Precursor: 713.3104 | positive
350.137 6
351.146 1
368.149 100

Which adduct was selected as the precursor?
[2M+Na]+
Suggest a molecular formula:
C17H20FN5O2
Determine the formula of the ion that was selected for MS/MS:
C34H40F2N10NaO4+
Give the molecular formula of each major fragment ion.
368.149 C17H20FN5NaO2+
Instrument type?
Bruker timsTOF Pro 2
Energy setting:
stepped 20/40/60 eV
Collision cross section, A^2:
263.9
